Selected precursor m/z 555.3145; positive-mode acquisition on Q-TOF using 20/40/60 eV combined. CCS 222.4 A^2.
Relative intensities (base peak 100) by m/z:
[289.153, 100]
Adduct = [2M+Na]+
Neutral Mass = 266.1630
Formula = C14H22N2O3
Precursor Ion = C28H44N4NaO6+
Fragments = 289.153 C14H22N2NaO3+
